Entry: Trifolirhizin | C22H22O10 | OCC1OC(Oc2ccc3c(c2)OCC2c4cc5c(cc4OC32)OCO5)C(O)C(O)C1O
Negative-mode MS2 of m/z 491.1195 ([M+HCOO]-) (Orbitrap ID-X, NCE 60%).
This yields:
{44.998, 1.000} (CHO2-)
{109.029, 0.028} (C6H5O2-)
{133.029, 0.027} (C8H5O2-)
{145.029, 0.023} (C9H5O2-)
{211.076, 0.031} (C14H11O2-)
{213.055, 0.024} (C13H9O3-)
{240.042, 0.032} (C14H8O4-)
{254.057, 0.146} (C15H10O4-)
{255.065, 0.092} (C15H11O4-)
{268.036, 0.030} (C15H8O5-)
{283.059, 0.058} (C16H11O5-)
